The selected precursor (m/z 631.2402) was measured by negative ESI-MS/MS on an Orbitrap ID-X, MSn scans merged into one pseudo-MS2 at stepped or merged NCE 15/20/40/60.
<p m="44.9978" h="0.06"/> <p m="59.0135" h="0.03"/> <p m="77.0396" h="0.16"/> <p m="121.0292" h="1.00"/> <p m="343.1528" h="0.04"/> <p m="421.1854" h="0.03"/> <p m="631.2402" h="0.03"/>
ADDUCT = [M+HCOO]-
NEUTRAL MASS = 586.2414
CANDIDATE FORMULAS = C26H42Cl2F6O3 (+0.8 ppm), C31H38O11 (+1.0 ppm), C29H34F3N6O2P (-2.2 ppm); 293 CHNOPSFCl formulas within 5 ppm
FORMULA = C31H38O11
CLASS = Diterpenoids
NAME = Baccatin III
SMILES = CC(=O)OC1C(=O)C2(C)C(O)CC3OCC3(OC(C)=O)C2C(OC(=O)c2ccccc2)C2(O)CC(O)C(C)=C1C2(C)C
MAIN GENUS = Taxus
